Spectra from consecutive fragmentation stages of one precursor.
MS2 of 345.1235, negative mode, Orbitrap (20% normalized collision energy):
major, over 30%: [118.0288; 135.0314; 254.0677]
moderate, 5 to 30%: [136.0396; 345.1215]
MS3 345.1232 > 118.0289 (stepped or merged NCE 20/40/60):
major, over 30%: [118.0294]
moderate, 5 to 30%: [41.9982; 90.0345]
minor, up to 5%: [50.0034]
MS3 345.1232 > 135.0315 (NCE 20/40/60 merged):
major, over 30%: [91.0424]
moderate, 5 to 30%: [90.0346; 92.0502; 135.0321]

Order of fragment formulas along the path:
C21H17N2O3- -(C14H13NO2)-> C7H4NO-
C21H17N2O3- -(C14H12NO)-> C7H5NO2-
Q: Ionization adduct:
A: [M-H]-
Q: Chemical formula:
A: C21H18N2O3
Q: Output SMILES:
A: O=C(O)c1ccccc1NN=Cc1ccccc1OCc1ccccc1
